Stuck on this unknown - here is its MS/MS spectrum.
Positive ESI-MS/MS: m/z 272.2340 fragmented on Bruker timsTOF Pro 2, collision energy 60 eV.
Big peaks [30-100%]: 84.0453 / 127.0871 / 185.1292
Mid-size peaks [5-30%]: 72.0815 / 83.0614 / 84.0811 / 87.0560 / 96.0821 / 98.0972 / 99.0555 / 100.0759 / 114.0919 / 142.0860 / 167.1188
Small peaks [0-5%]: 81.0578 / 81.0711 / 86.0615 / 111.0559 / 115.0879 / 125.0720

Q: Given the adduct [M+H]+, what is the neutral mass? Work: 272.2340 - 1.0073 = 271.2267 Da.
Only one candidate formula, C14H29N3O2, falls inside +/-10 ppm (+2.8 ppm; RDBE 2).
Proposed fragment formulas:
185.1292 C9H17N2O2+, loss of C5H13N
167.1188 C9H15N2O+, loss of C5H15NO
127.0871 C6H11N2O+, loss of C8H19NO
98.0972 C6H12N+, loss of C8H18N2O2
84.0453 C4H6NO+, loss of C10H24N2O
All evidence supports C14H29N3O2 with the connectivity CCN(CCNC(=O)N1CC(C)OC(C)C1)C(C)C.
